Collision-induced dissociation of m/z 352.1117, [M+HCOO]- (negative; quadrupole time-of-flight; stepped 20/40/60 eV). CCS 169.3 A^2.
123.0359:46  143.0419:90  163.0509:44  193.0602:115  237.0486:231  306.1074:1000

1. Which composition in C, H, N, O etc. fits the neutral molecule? C12H16F3N3O3
2. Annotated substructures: amide; alcohol; morpholine; pyrazole; trifluoromethyl
3. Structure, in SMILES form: O=C(Cn1cc(CCO)c(C(F)(F)F)n1)N1CCOCC1
4. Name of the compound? 2-[4-(2-hydroxyethyl)-3-(trifluoromethyl)-1H-pyrazol-1-yl]-1-(morpholin-4-yl)ethan-1-one
